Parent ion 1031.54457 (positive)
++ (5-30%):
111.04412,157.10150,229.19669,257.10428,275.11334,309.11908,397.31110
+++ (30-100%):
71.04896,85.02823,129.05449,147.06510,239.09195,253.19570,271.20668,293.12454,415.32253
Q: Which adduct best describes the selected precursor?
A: [M+H]+
Q: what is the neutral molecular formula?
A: C51H82O21
Q: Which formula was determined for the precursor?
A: C51H83O21+
Q: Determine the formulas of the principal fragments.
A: 147.06510 C6H11O4+; 129.05449 C6H9O3+; 111.04412 C6H7O2+; 85.02823 C4H5O2+; 71.04896 C4H7O+
Q: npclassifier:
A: Terpenoids / Steroids
Q: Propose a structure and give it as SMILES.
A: CC1=C(CCC(C)COC2OC(CO)C(O)C(O)C2O)OC2CC3C4CC=C5CC(OC6OC(CO)C(OC7OC(C)C(O)C(O)C7O)C(O)C6OC6OC(C)C(O)C(O)C6O)CCC5(C)C4CCC3(C)C12
Q: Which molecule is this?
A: Pseudoprotodioscin
Q: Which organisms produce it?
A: Smilax china, Dioscorea panthaica and others
Q: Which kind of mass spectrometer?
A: Orbitrap ID-X
Q: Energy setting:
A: merged NCE 15/20/60
